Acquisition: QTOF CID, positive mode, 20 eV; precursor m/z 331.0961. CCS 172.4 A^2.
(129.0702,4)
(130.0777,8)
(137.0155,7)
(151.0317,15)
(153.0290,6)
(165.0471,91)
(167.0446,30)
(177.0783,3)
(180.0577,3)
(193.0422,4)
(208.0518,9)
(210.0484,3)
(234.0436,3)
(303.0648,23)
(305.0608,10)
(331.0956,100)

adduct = [M+H]+
candidate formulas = C9H15ClN10S (-0.7 ppm), C16H15ClN4O2 (+1.4 ppm), C17H10N6O2 (+7.0 ppm); 82 CHNOPSFCl formulas within 10 ppm
formula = C16H15ClN4O2
smiles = Cc1nc(Cc2noc(C3(c4cccc(Cl)c4)CCC3)n2)no1
